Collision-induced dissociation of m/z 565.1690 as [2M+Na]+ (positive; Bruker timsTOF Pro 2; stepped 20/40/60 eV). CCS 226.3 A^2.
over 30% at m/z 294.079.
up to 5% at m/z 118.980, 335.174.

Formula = C13H13N5S
Smiles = Cc1ccc(C)c(CSc2ccc3nnnn3n2)c1
